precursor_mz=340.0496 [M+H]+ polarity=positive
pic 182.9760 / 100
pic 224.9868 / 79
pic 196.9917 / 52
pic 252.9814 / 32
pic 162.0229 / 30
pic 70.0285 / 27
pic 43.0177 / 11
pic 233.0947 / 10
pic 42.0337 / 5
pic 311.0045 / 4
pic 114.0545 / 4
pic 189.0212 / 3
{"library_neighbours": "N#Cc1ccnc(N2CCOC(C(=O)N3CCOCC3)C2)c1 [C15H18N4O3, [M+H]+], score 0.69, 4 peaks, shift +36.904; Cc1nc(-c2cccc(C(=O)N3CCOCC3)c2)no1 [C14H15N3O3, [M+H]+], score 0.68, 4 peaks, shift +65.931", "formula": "C16H15Cl2NO3", "fragments": "224.9868 C11H7Cl2O+; 196.9917 C10H7Cl2+; 182.9760 C9H5Cl2+", "smiles": "Cc1oc(-c2ccc(Cl)cc2Cl)cc1C(=O)N1CCOCC1", "instrument": "Orbitrap ID-X", "collision_energy": "NCE 60%"}
